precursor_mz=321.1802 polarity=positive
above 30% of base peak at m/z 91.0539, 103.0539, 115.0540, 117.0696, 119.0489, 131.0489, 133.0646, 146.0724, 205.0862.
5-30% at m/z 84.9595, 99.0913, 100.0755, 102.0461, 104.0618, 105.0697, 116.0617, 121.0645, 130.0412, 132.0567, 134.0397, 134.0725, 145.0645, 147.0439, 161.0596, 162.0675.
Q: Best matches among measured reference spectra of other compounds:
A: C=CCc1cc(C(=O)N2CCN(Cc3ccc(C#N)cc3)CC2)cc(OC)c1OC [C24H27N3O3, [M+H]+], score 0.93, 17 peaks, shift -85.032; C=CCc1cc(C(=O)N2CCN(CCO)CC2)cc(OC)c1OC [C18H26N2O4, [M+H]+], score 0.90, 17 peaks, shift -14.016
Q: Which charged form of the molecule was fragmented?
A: [M+H]+
Q: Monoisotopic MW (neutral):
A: 320.1736
Q: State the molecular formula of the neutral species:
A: C17H24N2O4
Q: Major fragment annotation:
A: 205.0862 C12H13O3+; 146.0724 C10H10O+; 131.0489 C9H7O+
Q: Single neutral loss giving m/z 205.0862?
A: C5H12N2O
Q: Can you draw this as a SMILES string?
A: C=CCc1cc(C(=O)NCCCC(=O)NC)cc(OC)c1OC
Q: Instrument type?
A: Orbitrap ID-X
Q: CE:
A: NCE 60
